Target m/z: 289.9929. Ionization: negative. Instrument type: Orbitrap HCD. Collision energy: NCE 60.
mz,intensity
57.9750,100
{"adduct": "[M-H]-", "neutral_mass": "290.9999", "formula": "C11H8F3NOS2", "fragments": "57.9750 CNS-", "smiles": "O=C1NC(=S)SC1Cc1ccc(C(F)(F)F)cc1"}
